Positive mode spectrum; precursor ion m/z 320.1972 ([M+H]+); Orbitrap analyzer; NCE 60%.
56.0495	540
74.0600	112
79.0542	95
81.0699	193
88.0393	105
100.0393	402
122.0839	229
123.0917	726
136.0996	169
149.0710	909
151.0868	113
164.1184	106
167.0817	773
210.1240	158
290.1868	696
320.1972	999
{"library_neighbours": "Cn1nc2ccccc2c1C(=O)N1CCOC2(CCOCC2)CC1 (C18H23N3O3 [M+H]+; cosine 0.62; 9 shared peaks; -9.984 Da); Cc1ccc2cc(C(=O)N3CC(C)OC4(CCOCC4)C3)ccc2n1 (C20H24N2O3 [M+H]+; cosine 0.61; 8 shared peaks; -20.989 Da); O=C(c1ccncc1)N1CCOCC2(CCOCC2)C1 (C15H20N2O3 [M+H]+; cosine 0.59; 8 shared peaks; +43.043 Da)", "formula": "C17H25N3O3", "fragments": "290.1868 C16H24N3O2+; 149.0710 C8H9N2O+; 123.0917 C7H11N2+", "neutral_losses": "CH2O (formaldehyde) to 290.1868", "groups": "amide, imidazole", "smiles": "c1nc2n(c1C(=O)N1CCOC3(CCOCC3)CC1)CCCC2"}
